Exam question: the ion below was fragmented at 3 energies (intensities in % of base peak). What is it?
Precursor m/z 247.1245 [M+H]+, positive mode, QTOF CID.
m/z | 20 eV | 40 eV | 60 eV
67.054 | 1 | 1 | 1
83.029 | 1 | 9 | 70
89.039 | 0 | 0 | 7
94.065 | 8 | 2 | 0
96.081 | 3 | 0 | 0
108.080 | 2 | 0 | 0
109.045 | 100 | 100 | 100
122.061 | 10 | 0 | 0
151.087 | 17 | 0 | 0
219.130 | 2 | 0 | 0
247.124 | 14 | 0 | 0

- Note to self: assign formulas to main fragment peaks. 151.087 C8H11N2O+; 122.061 C7H8NO+; 109.045 C7H6F+
- What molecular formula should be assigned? C14H15FN2O
- What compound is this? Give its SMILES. N#CC1(C(=O)NCc2ccccc2F)CCCC1
